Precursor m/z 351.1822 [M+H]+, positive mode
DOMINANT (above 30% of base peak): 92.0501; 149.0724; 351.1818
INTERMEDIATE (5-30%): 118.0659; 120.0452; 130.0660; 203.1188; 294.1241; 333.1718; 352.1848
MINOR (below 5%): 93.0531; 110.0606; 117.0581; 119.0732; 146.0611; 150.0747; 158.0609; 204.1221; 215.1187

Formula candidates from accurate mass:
C20H22N4O2 (+1.8 ppm), C16H27FO7 (+2.4 ppm), C15H23ClN8 (+4.3 ppm), C12H27ClN8S (-5.3 ppm); 48 CHNOPSFCl formulas within 10 ppm
What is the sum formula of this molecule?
C20H22N4O2
What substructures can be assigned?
amide, lactam, pyridine
Give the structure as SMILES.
Cc1cccc(C(=O)NCC2CC(=O)N(C3CC3)C2c2cccnc2)n1
Which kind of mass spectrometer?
Bruker timsTOF Pro 2
Energy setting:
stepped 20/40/60 eV
CCS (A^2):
186.3
